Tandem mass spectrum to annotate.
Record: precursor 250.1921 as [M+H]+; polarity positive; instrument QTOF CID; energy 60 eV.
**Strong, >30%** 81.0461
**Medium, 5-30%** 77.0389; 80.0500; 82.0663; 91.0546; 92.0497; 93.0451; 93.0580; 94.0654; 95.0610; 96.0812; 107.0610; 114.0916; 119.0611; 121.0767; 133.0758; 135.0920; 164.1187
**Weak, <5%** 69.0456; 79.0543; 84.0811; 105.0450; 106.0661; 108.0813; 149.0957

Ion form [M+H]+; neutral M computed as 250.1921 - 1.0073 = 249.1848.
Searched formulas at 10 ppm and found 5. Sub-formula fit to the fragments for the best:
C11H24FN3O2 -1.7 ppm, 34%
C14H23N3O +2.9 ppm, 100%
C12H28NO2P -3.8 ppm, 34%
C7H20FN9 +9.0 ppm, 25%
C14H23N3O explains the most fragment signal, so it is taken as the formula (+2.9 ppm, 5 rings plus double bonds).
Subformula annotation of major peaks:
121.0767 C7H9N2+, loss of C7H15NO
119.0611 C7H7N2+, loss of C7H17NO
107.0610 C6H7N2+, loss of C8H17NO
96.0812 C6H10N+, loss of C8H14N2O
95.0610 C5H7N2+, loss of C9H17NO
81.0461 C4H5N2+, loss of C10H19NO
80.0500 C5H6N+, loss of C9H18N2O
Interpreted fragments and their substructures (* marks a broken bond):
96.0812 *CN1CCCC(*)C1
81.0461 *C(*)c1ccn[nH]1
80.0500 *C1CCCN(*)C1
The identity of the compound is c1cc(C2CCCN(CCOCC3CC3)C2)[nH]n1, formula C14H23N3O.
